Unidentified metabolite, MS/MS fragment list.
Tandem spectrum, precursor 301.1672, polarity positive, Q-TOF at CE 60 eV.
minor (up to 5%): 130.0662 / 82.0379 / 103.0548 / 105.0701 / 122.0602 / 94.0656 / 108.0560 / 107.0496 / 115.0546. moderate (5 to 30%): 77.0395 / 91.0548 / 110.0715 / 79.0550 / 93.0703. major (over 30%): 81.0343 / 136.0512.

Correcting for [M+H]+, the parent compound comes out at 301.1672 - 1.0073 = 300.1599 Da.
A 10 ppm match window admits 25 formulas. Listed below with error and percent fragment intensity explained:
C13H21FN4O3 +0.5 ppm, 95%
C16H20N4O2 +4.3 ppm, 98%
C13H24N4O2S -6.9 ppm, 95%
C9H17FN10O +9.5 ppm, 98%
Tie-break: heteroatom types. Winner C16H20N4O2 (+4.3 ppm, RDBE 9); runner-up C9H17FN10O needs more element kinds.
Sub-formulas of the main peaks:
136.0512 C6H6N3O+, loss of C10H15NO
110.0715 C5H8N3+, loss of C11H13NO2
91.0548 C7H7+, loss of C9H14N4O2
81.0343 C5H5O+, loss of C11H16N4O
77.0395 C6H5+, loss of C10H16N4O2
Suggested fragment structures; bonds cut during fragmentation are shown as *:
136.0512 *C(=O)Nc1ccnnc1C
110.0715 *Nc1ccnnc1C
81.0343 *C(*)c1ccco1
Hit: 2-(furan-2-yl)-4-methyl-N-(3-methylpyridazin-4-yl)piperidine-1-carboxamide, C16H20N4O2, N1(C(=O)Nc2ccnnc2C)CCC(C)CC1c1ccco1
Stereo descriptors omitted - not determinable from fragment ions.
